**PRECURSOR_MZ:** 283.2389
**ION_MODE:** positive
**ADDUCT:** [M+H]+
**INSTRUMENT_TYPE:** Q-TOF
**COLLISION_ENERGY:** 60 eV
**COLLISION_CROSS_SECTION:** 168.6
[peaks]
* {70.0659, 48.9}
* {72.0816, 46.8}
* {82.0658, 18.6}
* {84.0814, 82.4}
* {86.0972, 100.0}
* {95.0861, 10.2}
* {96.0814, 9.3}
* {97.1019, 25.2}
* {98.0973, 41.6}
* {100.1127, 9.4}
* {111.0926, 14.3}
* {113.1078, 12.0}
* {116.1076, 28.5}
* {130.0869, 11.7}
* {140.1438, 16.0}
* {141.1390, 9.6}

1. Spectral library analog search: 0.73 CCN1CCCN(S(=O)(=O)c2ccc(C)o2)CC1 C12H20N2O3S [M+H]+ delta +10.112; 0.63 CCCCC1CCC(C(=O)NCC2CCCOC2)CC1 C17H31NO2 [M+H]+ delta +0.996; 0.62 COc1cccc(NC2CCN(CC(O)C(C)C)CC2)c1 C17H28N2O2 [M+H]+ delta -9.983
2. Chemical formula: C16H30N2O2
3. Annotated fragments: 98.0973 C6H12N+, 86.0972 C5H12N+, 84.0814 C5H10N+, 72.0816 C4H10N+, 70.0659 C4H8N+
4. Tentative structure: CCC(C(=O)O)N1CCCN(CC2CCCCC2)CC1
